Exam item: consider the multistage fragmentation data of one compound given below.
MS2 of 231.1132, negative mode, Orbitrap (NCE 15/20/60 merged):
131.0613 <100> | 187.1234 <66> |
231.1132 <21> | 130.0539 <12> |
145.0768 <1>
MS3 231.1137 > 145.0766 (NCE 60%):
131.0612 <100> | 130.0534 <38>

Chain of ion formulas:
C13H15N2O2- -(C4H6O2)-> C9H9N2-
ADDUCT: [M-H]-
FORMULA: C13H16N2O2
SMILES: Cc1nc2ccccc2n1C(C(=O)O)C(C)C
NAME: 3-methyl-2-(2-methyl-1H-1,3-benzodiazol-1-yl)butanoic acid
